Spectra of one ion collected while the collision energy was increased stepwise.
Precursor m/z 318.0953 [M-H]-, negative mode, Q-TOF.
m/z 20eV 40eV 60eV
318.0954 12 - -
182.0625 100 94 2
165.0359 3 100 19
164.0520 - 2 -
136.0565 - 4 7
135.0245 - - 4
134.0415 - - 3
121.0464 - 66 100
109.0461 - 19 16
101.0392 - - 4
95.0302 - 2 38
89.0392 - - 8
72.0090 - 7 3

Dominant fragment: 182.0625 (C9H9FNO2-) at low energy, 121.0464 (C8H6F-) at high energy.
{"fragments": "182.0625 C9H9FNO2-; 165.0359 C9H6FO2-; 121.0464 C8H6F-; 109.0461 C7H6F-; 95.0302 C6H4F-", "formula": "C17H15F2NO3", "smiles": "O=C(Cc1cccc(F)c1)NC(Cc1ccc(F)cc1)C(=O)O"}
